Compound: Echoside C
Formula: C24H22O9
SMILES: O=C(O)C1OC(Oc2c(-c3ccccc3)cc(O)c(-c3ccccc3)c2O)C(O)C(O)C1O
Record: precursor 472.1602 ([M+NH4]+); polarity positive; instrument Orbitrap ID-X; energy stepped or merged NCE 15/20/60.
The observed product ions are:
# M/Z,rel_int
85.0284,48
95.0128,27
183.0444,61
205.1014,43
215.0859,245
233.0965,74
243.0807,238
261.0911,263
279.1018,999
455.1336,50
